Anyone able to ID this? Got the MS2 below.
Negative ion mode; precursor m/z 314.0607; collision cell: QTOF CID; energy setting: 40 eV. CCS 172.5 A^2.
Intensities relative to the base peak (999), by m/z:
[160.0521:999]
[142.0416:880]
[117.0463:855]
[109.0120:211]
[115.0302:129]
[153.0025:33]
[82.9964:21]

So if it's [M-H]-, the molecule itself is 314.0607 + 1.0073 = 315.0680 Da.
formula_candidates=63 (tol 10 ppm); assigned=C15H13N3O3S; error=+0.7 ppm; rdbe=11
The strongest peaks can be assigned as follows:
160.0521 C8H6N3O-, loss of C7H6O2S
153.0025 C7H5O2S-, loss of C8H7N3O
142.0416 C8H4N3-, loss of C7H8O3S
117.0463 C7H5N2-, loss of C8H7NO3S
115.0302 C7H3N2-, loss of C8H9NO3S
109.0120 C6H5S-, loss of C9H7N3O3
Which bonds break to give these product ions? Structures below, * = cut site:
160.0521 *NC(=O)c1cccc2cn[nH]c12
153.0025 *C(CC(=O)O)c1cccs1
117.0463 *c1cccc2cn[nH]c12
115.0302 *c1cccc2cn[nH]c12
Result: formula C15H13N3O3S, SMILES O=C(O)CC(NC(=O)c1cccc2cn[nH]c12)c1cccs1
